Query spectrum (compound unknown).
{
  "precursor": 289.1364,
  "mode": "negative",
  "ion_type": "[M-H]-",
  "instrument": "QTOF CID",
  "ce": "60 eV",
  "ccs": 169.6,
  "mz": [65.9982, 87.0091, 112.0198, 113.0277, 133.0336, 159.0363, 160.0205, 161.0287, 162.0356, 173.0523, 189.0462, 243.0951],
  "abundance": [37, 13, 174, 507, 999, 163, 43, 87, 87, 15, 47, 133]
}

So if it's [M-H]-, the molecule itself is 289.1364 + 1.0073 = 290.1437 Da.
formula_candidates=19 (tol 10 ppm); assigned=C16H19FN2O2; error=+2.1 ppm; rdbe=8
Explaining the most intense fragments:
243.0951 C14H12FN2O-, loss of C2H6O
161.0287 C9H4FNO-, loss of C7H14NO
159.0363 C9H4FN2-, loss of C7H14O2
133.0336 C8H4FN-, loss of C8H14NO2
112.0198 C8H2N-, loss of C8H16FNO2
Note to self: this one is COCC1(C)CCN(C(=O)c2c[nH]c3cccc(F)c23)C1, C16H19FN2O2.
